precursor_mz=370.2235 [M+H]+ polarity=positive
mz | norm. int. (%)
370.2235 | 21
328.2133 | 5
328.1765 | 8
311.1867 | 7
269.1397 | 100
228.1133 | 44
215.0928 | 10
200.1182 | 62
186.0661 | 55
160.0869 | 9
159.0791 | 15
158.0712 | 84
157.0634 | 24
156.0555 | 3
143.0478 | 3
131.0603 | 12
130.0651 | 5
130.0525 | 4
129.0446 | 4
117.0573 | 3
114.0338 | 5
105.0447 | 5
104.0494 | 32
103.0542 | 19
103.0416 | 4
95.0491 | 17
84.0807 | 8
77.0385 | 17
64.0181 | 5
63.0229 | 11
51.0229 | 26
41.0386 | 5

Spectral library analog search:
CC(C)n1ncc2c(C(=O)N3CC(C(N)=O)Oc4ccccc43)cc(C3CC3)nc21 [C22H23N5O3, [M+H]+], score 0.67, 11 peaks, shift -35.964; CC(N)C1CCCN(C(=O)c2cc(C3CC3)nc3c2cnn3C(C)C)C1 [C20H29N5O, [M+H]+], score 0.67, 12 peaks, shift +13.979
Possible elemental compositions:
C20H27N5O2 (-0.7 ppm), C11H29FN9O2P (-1.0 ppm), C17H36FNO2S2 (-2.5 ppm), C19H31NO6 (+2.9 ppm), C15H30F3N5S (-3.2 ppm); 16 CHNOPSFCl formulas within 5 ppm
Determine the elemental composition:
C20H27N5O2
Which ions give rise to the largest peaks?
269.1397 C15H17N4O+; 228.1133 C13H14N3O+; 200.1182 C12H14N3+; 186.0661 C10H8N3O+; 158.0712 C9H8N3+; 157.0634 C9H7N3+; 95.0491 C6H7O+; 51.0229 C4H3+
Candidate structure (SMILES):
CC(=O)NC1CCCN(C(=O)c2cc(C3CC3)nc3c2cnn3C(C)C)C1
Instrument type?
Orbitrap ID-X, MSn scans merged into one pseudo-MS2
Energy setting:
merged NCE 20/30/40/45/60
